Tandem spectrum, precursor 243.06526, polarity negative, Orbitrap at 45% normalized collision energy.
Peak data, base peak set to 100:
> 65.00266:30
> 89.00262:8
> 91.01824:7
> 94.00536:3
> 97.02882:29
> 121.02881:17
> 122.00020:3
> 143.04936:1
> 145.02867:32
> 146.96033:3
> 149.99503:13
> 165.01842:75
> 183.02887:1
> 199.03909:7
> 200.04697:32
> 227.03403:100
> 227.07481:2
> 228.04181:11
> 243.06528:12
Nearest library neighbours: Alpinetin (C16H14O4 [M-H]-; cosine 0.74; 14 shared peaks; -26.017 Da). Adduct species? [M-H]-. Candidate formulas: C9H13ClN4O2 (-0.7 ppm), C7H17FN2O2S2 (+4.0 ppm), C14H12O4 (-4.2 ppm), C8H17ClO6 (+4.8 ppm); 11 CHNOPSFCl formulas within 5 ppm. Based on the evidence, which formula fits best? C14H12O4. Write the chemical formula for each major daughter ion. 227.03403 C13H7O4-; 200.04697 C12H8O3-; 165.01842 C8H5O4-; 121.02881 C7H5O2-; 97.02882 C5H5O2-. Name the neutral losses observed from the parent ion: C6H6 (benzene) to 165.01842. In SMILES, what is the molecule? COc1cc(O)c(C(=O)c2ccccc2)c(O)c1. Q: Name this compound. Cotoin. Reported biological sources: Garcinia virgata.
